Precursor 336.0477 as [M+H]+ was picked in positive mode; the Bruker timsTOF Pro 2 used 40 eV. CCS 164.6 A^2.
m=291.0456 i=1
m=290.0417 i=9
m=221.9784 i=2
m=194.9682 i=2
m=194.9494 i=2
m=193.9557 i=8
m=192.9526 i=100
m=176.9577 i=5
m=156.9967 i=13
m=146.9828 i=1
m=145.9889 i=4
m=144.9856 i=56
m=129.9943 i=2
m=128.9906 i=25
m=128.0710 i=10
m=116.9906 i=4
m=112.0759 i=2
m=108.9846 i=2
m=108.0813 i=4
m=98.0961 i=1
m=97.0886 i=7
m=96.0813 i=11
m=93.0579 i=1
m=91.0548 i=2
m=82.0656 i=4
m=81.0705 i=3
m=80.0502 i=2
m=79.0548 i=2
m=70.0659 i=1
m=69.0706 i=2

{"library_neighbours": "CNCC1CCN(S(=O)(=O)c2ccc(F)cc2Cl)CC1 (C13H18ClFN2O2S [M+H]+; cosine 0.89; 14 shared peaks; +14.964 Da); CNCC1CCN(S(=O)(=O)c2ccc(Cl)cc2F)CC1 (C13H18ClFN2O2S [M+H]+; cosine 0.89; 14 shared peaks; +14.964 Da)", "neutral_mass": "335.0394", "formula": "C13H15ClFNO4S", "smiles": "C1(C(=O)O)CCCN(S(=O)(=O)c2ccc(Cl)cc2F)C1C"}
